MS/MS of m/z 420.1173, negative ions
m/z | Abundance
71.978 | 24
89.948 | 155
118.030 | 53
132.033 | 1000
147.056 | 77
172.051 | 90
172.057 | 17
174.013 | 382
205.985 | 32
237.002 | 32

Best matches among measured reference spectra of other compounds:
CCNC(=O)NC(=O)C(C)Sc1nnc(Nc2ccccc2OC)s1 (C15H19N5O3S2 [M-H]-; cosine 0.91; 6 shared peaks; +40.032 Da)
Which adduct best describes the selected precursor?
[M-H]-
State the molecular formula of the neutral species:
C18H23N5O3S2
What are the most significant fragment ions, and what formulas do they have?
205.985 C8H4N3S2-, 174.013 C8H4N3S-, 147.056 C8H7N2O-
Which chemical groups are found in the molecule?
amide; methoxy; aniline nitrogen; thioether; benzene ring; piperazine
Any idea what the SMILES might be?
n1nc(Nc2ccccc2OC)sc1SC(C)C(=O)N1CCN(C(C)=O)CC1
Instrument:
Bruker timsTOF Pro 2
Energy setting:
60 eV
Collision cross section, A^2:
198.1
